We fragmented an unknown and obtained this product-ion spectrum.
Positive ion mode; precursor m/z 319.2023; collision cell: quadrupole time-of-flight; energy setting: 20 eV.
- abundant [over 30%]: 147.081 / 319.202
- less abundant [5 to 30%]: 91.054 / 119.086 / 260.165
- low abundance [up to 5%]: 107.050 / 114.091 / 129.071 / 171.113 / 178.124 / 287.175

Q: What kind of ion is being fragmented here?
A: [M+H]+
Q: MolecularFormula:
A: C18H26N2O3
Q: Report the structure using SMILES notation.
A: CNC(=O)C1(COC)CCCN1Cc1ccccc1OC1CC1
